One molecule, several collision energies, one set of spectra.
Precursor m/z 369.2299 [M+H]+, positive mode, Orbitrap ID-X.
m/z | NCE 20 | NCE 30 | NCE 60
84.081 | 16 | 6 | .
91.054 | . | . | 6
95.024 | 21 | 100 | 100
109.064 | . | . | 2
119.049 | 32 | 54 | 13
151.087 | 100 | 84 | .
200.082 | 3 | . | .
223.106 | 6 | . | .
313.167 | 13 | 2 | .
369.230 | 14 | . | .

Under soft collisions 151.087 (C8H11N2O+) leads; under hard collisions 95.024 (C4H3N2O+) leads.
1. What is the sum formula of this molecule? C21H28N4O2
2. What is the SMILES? Cc1ccccc1C(=O)NC1CCN(C(=O)c2cnn(C(C)(C)C)c2)CC1
3. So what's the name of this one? N-[1-(1-tert-butyl-1H-pyrazole-4-carbonyl)piperidin-4-yl]-2-methylbenzamide
